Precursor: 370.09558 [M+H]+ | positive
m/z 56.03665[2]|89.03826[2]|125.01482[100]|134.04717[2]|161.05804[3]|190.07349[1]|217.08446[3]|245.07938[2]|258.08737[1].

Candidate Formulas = C19H16ClN3O3 (+0.8 ppm), C9H13F6N5O4 (+3.1 ppm), C12H13ClFN9O2 (+4.9 ppm); 63 CHNOPSFCl formulas within 5 ppm
Formula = C19H16ClN3O3
Fragments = 125.01482 C7H6Cl+
Diagnostic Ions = 125.01482 = chlorobenzyl
Rdbe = 13
Groups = benzene ring; aryl chloride
Name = 3-{[(2-chlorophenyl)methyl]amino}-1-(2,3-dihydro-1,4-benzodioxin-6-yl)-1,2-dihydropyrazin-2-one
Smiles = c1(-n2ccnc(NCc3ccccc3Cl)c2=O)ccc2c(c1)OCCO2
Instrument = Orbitrap ID-X
Collision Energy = NCE 60%
